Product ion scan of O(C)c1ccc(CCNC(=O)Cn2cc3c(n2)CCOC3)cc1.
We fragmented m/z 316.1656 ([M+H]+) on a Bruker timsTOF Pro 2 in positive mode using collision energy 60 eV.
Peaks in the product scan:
m/z,norm. int.,label
77.0387,87,C6H5+
79.0546,59,C6H7+
80.0502,15,
91.0548,46,C7H7+
103.0545,89,C8H7+
105.0701,99,C8H9+
107.0606,100,C6H7N2+
120.0575,40,C6H6N3+
135.0812,49,C9H11O+
137.0717,31,C7H9N2O+
Collision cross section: 172.6
